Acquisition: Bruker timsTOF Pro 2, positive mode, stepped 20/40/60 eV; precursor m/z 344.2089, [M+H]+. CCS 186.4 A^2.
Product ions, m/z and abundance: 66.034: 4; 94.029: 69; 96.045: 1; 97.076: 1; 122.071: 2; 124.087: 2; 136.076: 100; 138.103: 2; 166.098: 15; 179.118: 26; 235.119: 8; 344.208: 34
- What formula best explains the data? C18H25N5O2
- 2D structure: c1cnc(N(C)C)nc1C1CN(C(=O)c2cccn2C(C)C)CCO1
